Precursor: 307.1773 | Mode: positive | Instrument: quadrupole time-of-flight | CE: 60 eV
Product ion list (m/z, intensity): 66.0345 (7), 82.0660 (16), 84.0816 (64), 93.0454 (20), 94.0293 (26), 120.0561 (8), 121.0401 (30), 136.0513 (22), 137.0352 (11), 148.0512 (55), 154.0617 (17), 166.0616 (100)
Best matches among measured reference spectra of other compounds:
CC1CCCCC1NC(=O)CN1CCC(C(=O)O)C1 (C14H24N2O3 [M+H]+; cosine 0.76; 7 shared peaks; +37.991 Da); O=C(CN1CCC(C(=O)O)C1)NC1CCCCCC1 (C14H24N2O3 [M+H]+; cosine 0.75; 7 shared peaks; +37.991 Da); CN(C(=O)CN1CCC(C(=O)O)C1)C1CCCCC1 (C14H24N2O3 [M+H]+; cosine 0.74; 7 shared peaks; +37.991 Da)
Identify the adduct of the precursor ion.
[M+H]+
What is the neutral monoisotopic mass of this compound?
306.1692
Formula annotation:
C15H22N4O3
Annotate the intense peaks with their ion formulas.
166.0616 C7H8N3O2+; 148.0512 C7H6N3O+; 84.0816 C5H10N+
Inferred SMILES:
CCOC(=O)c1cnc(NCC2CCN(C(C)=O)C2)nc1C
Record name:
ethyl 2-{[(1-acetylpyrrolidin-3-yl)methyl]amino}-4-methylpyrimidine-5-carboxylate
